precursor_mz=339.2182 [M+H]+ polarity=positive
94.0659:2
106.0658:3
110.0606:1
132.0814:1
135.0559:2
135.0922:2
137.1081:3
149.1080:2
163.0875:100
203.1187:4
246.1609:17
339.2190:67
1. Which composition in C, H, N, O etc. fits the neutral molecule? C20H26N4O
2. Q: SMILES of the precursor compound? Cn1nc2c(c1C(=O)N1CCCC(Nc3ccccc3)C1)CCCC2
3. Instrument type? Bruker timsTOF Pro 2
4. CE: 20/40/60 eV combined
5. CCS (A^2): 175.2
